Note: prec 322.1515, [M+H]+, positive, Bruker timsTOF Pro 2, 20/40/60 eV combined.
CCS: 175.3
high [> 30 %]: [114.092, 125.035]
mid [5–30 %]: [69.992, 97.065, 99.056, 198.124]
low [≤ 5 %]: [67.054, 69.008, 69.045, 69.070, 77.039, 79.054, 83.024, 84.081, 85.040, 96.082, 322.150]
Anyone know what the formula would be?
C14H19N5O4
Output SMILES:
Cc1noc(C(NC(=O)Nc2cc(C)on2)C2CCOCC2)n1
